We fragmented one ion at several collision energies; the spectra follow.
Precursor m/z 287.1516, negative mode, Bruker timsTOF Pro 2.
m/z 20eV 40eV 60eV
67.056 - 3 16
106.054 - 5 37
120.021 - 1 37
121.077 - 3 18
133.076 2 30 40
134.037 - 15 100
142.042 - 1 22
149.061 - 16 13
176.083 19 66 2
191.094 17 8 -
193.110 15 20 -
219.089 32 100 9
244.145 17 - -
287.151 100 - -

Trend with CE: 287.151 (C15H19N4O2-) dominant early, 134.037 (C6H4N3O-) dominant late.
Adduct: [M-H]-. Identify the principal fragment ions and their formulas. 244.145 C14H18N3O-; 219.089 C10H11N4O2-; 193.110 C9H13N4O-; 191.094 C9H11N4O-; 176.083 C9H10N3O-; 134.037 C6H4N3O-; 133.076 C8H9N2-; 121.077 C7H9N2-. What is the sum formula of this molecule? C15H20N4O2. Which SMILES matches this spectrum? CC(C)C#CC(=O)N1CCCCC1c1[nH]ncc1C(N)=O. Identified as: 5-[1-(4-methylpent-2-ynoyl)piperidin-2-yl]-1H-pyrazole-4-carboxamide.
